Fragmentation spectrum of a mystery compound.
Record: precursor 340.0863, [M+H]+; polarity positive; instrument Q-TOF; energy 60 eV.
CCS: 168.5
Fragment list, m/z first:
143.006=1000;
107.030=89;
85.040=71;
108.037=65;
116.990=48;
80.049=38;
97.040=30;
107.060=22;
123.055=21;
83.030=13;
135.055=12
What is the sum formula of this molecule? C15H15ClFN3O3. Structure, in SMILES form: O=C(Cc1ccc(F)c(Cl)c1)NC1COCC1Oc1cn[nH]c1. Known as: 2-(3-chloro-4-fluorophenyl)-N-[(3S,4S)-4-(1H-pyrazol-4-yloxy)oxolan-3-yl]acetamide.
